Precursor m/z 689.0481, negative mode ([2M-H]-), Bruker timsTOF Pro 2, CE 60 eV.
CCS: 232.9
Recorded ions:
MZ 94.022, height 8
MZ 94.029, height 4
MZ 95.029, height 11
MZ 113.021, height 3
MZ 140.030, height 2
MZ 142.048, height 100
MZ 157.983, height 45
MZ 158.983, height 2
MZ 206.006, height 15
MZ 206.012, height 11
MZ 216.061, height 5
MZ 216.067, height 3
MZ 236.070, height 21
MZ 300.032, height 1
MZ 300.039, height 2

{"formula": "C14H10F3NO4S", "smiles": "CN(c1ccc(F)c(F)c1)S(=O)(=O)c1cc(C(=O)O)ccc1F"}
